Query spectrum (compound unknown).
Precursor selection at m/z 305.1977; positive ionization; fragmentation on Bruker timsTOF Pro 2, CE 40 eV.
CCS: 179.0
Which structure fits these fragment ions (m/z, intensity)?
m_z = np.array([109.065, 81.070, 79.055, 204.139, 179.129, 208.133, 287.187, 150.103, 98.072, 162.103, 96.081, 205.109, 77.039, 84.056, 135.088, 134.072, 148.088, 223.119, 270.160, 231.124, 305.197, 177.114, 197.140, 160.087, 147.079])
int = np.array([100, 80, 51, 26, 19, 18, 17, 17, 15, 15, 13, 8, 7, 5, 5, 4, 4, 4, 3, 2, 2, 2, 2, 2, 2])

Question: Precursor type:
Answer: [M+H]+
Question: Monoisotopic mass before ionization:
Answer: 304.1899
Question: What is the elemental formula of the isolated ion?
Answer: C16H25N4O2+
Question: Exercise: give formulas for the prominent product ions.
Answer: 204.139 C13H18NO+, 179.129 C9H15N4+, 109.065 C7H9O+, 81.070 C6H9+, 79.055 C6H7+
Question: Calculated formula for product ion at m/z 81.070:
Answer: C6H9+
Question: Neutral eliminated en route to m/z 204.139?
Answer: C3H7N3O
Question: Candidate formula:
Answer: C16H24N4O2
Question: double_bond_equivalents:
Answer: 7
Question: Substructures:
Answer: amide, alcohol, piperidine, alkyne
Question: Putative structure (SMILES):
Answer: Cn1cnnc1CC1(O)CCCN(C(=O)C#CC(C)(C)C)C1
